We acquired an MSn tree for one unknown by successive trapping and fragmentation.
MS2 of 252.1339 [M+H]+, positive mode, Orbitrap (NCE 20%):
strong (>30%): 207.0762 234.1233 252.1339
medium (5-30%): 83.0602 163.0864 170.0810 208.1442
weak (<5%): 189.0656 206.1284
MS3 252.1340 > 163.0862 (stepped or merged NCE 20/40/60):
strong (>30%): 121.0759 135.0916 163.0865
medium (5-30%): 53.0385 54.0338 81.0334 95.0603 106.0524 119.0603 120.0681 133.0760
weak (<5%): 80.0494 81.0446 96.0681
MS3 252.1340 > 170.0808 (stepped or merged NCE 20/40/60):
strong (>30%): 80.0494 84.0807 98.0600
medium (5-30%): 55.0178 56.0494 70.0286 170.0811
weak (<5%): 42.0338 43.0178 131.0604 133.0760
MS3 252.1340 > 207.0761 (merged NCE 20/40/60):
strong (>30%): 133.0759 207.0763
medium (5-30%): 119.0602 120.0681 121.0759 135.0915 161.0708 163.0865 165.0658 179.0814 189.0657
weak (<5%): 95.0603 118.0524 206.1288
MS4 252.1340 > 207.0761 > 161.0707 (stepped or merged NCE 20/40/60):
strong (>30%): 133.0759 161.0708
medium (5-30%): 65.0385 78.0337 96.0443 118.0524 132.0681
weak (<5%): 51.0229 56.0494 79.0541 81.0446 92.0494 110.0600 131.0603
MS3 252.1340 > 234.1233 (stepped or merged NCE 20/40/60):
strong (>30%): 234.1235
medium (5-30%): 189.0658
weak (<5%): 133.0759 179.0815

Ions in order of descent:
C12H18N3O3+ -(C3H7NO2)-> C9H11N2O+
C12H18N3O3+ -(C4H6N2)-> C8H12NO3+
C12H18N3O3+ -(C2H7N)-> C10H11N2O3+ -(CH2O2)-> C9H9N2O+
C12H18N3O3+ -(H2O)-> C12H16N3O2+
Formula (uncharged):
C12H17N3O3
2D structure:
CCN1C(=O)CCC(C(=O)O)C1c1nccn1C
